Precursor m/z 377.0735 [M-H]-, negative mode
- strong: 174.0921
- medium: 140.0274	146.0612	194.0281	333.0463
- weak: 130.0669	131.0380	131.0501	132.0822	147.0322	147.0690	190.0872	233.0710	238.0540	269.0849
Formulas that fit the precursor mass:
C18H19ClN2O3S (+0.8 ppm), C14H20FN2O5PS (-1.8 ppm), C14H17F2N2O6P (+4.1 ppm), C19H14N4O3S (+5.6 ppm), C14H15N6O5P (-8.9 ppm); 167 CHNOPSFCl formulas within 10 ppm
Neutral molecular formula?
C18H19ClN2O3S
Which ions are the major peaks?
333.0463 C16H14ClN2O2S-, 194.0281 C9H8NO2S-, 174.0921 C11H12NO-
Structural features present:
amide, aniline nitrogen, sulfonamide, benzene ring, aryl chloride
Structure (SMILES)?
c1cc(S(=O)(=O)Nc2cc(Cl)ccc2C)cc2c1N(C(C)=O)CCC2
Instrument:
Bruker timsTOF Pro 2
Energy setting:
60 eV
CCS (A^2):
187.9
